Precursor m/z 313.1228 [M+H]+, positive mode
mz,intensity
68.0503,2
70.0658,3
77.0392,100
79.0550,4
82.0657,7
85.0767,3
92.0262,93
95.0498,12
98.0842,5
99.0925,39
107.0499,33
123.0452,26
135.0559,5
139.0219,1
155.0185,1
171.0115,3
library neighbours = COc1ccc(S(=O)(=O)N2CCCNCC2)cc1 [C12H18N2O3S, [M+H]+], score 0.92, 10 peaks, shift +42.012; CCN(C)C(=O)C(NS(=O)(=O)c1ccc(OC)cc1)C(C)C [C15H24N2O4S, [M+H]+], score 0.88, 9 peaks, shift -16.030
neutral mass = 312.1144
candidate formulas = C11H21FN2O5S (0.0 ppm), C12H25O5PS (-1.6 ppm), C14H20N2O4S (+3.7 ppm), C12H23ClFN2O2P (-4.6 ppm), C15H21FN2S2 (+8.0 ppm); 50 CHNOPSFCl formulas within 10 ppm
formula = C14H20N2O4S
fragments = 107.0499 C7H7O+; 99.0925 C5H11N2+; 95.0498 C6H7O+; 92.0262 C6H4O+; 77.0392 C6H5+
diagnostic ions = 77.0392 = phenyl
smiles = COc1ccc(S(=O)(=O)N2CCCN(C(C)=O)CC2)cc1
instrument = Bruker timsTOF Pro 2
collision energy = 60 eV
